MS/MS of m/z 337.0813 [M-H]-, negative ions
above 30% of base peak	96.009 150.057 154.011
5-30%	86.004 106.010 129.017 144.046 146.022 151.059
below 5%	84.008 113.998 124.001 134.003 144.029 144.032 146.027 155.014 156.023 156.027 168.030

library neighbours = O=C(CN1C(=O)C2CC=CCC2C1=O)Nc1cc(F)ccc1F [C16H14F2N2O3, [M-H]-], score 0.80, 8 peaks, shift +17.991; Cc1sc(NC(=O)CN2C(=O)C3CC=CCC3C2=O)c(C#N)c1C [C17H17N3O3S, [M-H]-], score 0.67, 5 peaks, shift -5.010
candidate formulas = C16H13F3N2O3 (+2.2 ppm), C8H20F2N4O4S2 (-2.4 ppm), C10H14F3N6O2P (+5.3 ppm), C12H19ClF4O4 (-6.6 ppm), C16H19ClN2O2S (+8.9 ppm); 99 CHNOPSFCl formulas within 10 ppm
formula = C16H13F3N2O3
smiles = O=C(CN1C(=O)C2CC=CCC2C1=O)Nc1ccc(F)c(F)c1F
name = 2-(1,3-dioxo-2,3,3a,4,7,7a-hexahydro-1H-isoindol-2-yl)-N-(2,3,4-trifluorophenyl)acetamide
instrument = Bruker timsTOF Pro 2
collision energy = 60 eV
ccs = 171.4
